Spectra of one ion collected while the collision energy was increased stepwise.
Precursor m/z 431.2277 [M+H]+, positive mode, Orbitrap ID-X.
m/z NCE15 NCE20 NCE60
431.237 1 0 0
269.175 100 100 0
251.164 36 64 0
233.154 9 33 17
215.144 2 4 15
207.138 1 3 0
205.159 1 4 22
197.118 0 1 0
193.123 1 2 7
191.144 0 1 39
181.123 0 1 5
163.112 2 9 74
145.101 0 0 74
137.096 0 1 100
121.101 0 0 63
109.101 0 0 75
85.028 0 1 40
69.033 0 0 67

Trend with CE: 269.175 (C15H25O4+) dominant early, 137.096 (C9H13O+) dominant late.
fragments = 269.175 C15H25O4+; 251.164 C15H23O3+; 233.154 C15H21O2+; 215.144 C15H19O+; 205.159 C14H21O+; 191.144 C13H19O+; 163.112 C11H15O+; 145.101 C11H13+
formula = C21H34O9
class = Terpene glycosides
np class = Terpenoids / Sesquiterpenoids / Guaiane sesquiterpenoids
smiles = CC1=C2CC(O)(C(C)(C)O)C(OC3OC(CO)C(O)C(O)C3O)CC(C)C2CC1=O
